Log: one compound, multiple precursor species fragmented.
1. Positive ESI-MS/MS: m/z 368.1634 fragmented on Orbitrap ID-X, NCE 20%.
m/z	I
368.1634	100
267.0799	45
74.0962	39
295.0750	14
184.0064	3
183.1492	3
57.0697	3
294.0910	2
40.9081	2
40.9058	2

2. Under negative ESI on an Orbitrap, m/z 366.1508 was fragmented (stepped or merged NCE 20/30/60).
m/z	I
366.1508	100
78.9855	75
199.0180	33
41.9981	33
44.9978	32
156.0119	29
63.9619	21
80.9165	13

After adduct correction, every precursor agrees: 367.1561 from 368.1634 as [M+H]+; 367.1581 from 366.1508 as [M-H]-.
{"formula": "C17H25N3O4S", "fragments": "from the [M-H]- precursor, 199.0180 C7H7N2O3S-; 156.0119 C6H6NO2S-; 78.9855 CH3O2S-; 63.9619 O2S-; 41.9981 CNO-", "smiles": "O=C(c1ccc(S(C)(=O)=O)nc1)N1CCC(C(=O)NCC(C)C)CC1"}
